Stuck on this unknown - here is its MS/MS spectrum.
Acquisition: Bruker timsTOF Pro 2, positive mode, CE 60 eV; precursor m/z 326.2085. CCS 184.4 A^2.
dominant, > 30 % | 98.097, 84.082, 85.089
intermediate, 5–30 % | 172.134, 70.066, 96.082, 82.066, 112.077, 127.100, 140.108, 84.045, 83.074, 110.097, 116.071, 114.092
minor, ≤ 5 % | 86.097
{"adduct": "[M+H]+", "formula": "C16H27N3O4", "smiles": "COCC1CN(Cc2noc(C3CCOCC3)n2)CC(C)(C)O1"}
